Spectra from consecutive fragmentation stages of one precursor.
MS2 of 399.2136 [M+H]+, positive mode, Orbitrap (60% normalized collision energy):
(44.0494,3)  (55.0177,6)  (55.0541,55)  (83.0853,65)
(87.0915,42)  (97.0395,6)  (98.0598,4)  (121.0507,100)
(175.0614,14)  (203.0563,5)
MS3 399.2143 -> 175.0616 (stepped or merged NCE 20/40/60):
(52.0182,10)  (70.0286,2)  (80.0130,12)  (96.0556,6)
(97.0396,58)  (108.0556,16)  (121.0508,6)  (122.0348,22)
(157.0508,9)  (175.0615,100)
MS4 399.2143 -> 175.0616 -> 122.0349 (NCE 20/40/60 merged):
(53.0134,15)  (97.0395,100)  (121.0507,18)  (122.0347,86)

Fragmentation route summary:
C20H27N6O3+ -(C12H20N2O2)-> C8H7N4O+ -(C3H3N)-> C5H4N3O+
- Formula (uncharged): C20H26N6O3
- Compound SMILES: O=C(CCc1nc(-c2ncccn2)no1)N1CCN(C(=O)C2CCCCC2)CC1
